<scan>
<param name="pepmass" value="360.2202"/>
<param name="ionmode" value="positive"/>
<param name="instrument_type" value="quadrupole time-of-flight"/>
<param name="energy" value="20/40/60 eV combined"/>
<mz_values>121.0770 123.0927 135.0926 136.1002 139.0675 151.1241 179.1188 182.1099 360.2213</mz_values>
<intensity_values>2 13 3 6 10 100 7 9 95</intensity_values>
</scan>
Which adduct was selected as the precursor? [M+H]+. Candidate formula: C19H26FN5O. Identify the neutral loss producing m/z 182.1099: C10H14N2O. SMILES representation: CCc1nn(C)c(CC)c1CC(=O)N1CCN(c2ccc(F)cn2)CC1.
